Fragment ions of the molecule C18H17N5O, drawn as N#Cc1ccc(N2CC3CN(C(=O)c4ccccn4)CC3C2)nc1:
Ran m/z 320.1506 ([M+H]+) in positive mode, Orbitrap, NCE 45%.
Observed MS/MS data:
44.0492:16[C2H6N+] 78.0334:8[C5H4N+] 96.0439:100[C5H6NO+] 106.0282:4[C6H4NO+] 108.0438:31[C6H6NO+] 124.0388:47 146.0708:7[C8H8N3+] 198.1023:3[C12H12N3+] 213.1133:4[C12H13N4+] 320.1505:5[C18H18N5O+]
